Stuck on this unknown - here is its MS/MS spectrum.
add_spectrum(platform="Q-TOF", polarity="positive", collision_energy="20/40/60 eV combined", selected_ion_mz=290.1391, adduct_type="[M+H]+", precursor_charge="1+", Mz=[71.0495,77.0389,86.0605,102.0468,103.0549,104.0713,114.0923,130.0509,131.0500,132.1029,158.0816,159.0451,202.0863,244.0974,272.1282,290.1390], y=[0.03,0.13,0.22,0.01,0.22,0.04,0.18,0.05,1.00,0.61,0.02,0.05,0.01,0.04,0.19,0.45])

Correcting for [M+H]+, the parent compound comes out at 290.1391 - 1.0073 = 289.1318 Da.
22 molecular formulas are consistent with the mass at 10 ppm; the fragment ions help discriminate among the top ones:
C7H21FN5O4P +1.1 ppm, 86%
C16H19NO4 +1.4 ppm, 93%
C9H16FN7O3 +6.8 ppm, 64%
C14H16FN5O -7.1 ppm, 65%
Given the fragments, C16H19NO4 is the most plausible formula (+1.4 ppm; RDBE 8).
So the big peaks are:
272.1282 C16H18NO3+, loss of water (H2O)
159.0451 C10H7O2+, loss of C6H13NO2
132.1029 C6H14NO2+, loss of C10H6O2
131.0500 C9H7O+, loss of C7H13NO3
130.0509 C5H8NO3+, loss of C11H12O
114.0923 C6H12NO+, loss of C10H8O3
103.0549 C8H7+, loss of C8H13NO4
86.0605 C4H8NO+, loss of C12H12O3
77.0389 C6H5+, loss of C10H15NO4; phenyl
Bond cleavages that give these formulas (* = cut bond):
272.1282 *CCC1COCCN1C(=O)Cc1coc2ccccc12
159.0451 *C(=O)Cc1coc2ccccc12
132.1029 *N1CCOCC1CCO
131.0500 *Cc1coc2ccccc12
These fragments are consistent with 2-(1-benzofuran-3-yl)-1-[3-(2-hydroxyethyl)morpholin-4-yl]ethan-1-one, C16H19NO4 (O=C(Cc1coc2ccccc12)N1CCOCC1CCO).
